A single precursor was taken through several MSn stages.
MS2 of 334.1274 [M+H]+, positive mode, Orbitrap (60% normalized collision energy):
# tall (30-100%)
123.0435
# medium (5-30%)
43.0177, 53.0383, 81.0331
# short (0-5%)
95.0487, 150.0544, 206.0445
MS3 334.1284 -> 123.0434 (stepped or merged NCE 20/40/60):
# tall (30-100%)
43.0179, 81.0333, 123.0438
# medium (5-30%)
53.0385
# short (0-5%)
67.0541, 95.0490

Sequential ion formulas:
C17H20NO6+ -(C10H13NO4)-> C7H7O2+
Formula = C17H19NO6
Smiles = COC(=O)c1cc(OC)c(OC)cc1NC(=O)c1cc(C)oc1C
